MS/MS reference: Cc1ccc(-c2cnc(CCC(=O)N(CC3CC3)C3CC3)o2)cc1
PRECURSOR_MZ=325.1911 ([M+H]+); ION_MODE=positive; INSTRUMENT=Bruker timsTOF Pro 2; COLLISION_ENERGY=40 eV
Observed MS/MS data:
91.055 [2] | 115.055 [2] | 117.070 [68] | 119.050 [4] | 131.086 [6] | 172.076 [100] | 186.092 [5] | 214.087 [20]
